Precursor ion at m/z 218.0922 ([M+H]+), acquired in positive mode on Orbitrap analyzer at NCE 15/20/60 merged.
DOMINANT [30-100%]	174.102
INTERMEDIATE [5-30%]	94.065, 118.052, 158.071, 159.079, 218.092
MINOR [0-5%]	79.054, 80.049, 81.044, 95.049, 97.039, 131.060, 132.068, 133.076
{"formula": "C11H11N3O2", "smiles": "Cc1cc(C(=O)O)c(C)n1-c1ncccn1"}
